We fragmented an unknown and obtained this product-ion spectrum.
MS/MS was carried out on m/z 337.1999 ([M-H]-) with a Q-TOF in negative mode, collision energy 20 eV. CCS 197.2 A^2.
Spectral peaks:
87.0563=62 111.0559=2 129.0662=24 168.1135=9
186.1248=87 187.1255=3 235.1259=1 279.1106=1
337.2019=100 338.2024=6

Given [M-H]-, one obtains M = 337.1999 + 1.0073 = 338.2072 Da.
Note: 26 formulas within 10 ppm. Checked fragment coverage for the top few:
C15H26N6O3 +1.6 ppm, 96%
C12H27FN6O4 -1.8 ppm, 96%
C13H31N4O4P -3.3 ppm, 96%
C13H25F3N6O +8.8 ppm, 96%
C10H24F2N10O -9.1 ppm, 96%
Result: C15H26N6O3 (+1.6 ppm, RDBE 6). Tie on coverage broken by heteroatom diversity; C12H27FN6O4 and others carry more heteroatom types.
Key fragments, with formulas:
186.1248 C8H16N3O2-, loss of C7H9N3O
168.1135 C8H14N3O-, loss of C7H11N3O2
129.0662 C5H9N2O2-, loss of C10H16N4O
87.0563 C3H7N2O-, loss of C12H18N4O2
Likely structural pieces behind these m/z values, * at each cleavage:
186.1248 *N1CCOC(CN(C)CC(N)=O)C1
87.0563 *N(C)CC(N)=O
Confirmed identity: 2-{[(carbamoylmethyl)(methyl)amino]methyl}-N-[1-(propan-2-yl)-1H-pyrazol-3-yl]morpholine-4-carboxamide, C15H26N6O3, CC(C)n1ccc(NC(=O)N2CCOC(CN(C)CC(N)=O)C2)n1
